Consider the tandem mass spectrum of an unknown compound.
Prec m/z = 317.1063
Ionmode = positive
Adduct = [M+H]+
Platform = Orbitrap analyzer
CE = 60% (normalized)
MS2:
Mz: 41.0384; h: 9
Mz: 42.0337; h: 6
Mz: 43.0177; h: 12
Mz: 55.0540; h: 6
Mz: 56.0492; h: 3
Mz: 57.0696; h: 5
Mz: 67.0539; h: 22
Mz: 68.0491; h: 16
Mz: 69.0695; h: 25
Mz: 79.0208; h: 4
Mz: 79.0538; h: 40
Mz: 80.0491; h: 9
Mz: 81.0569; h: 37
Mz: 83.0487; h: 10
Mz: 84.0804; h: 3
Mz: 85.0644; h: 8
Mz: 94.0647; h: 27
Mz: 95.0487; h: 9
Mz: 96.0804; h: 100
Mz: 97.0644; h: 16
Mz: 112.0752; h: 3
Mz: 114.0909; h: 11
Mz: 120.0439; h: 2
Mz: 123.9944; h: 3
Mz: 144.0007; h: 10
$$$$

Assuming [M+H]+, what neutral mass results? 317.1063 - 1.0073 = 316.0990 Da.
A 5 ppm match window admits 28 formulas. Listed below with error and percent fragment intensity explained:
C14H18ClFN2O3 +0.1 ppm, 99%
C13H18FN2O4P +0.6 ppm, 99%
C15H16N4O2S -1.2 ppm, 97%
C12H14F2N4O4 +2.3 ppm, 98%
C12H17FN4O3S -4.8 ppm, 97%
Explained-intensity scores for C14H18ClFN2O3 and C13H18FN2O4P are indistinguishable; the molecular formula is C14H18ClFN2O3 (+0.1 ppm, RDBE 6).
Fragment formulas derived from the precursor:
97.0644 C6H9O+, loss of C8H10ClFN2O2
96.0804 C6H10N+, loss of C8H9ClFNO3
94.0647 C6H8N+, loss of C8H11ClFNO3
81.0569 C5H7N+, loss of C9H12ClFNO3
79.0538 C6H7+, loss of C8H12ClFN2O3
69.0695 C5H9+, loss of C9H10ClFN2O3
68.0491 C4H6N+, loss of C10H13ClFNO3
67.0539 C5H7+, loss of C9H12ClFN2O3
43.0177 C2H3O+, loss of C12H16ClFN2O2
We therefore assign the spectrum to Fc1cccc(NC(=O)N2CCC(CO)(OC)CC2)c1Cl, a compound of formula C14H18ClFN2O3.
